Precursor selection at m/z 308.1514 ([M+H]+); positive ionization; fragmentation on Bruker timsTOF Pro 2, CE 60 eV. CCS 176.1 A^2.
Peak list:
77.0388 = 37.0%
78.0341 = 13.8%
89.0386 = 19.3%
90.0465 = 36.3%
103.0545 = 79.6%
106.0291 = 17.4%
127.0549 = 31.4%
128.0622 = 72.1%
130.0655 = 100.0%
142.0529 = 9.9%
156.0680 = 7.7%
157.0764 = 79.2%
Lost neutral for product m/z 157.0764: C7H9N3O
Neutral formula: C17H17N5O
Structural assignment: CNC(=O)c1cccnc1NCc1ccc(-n2cccn2)cc1
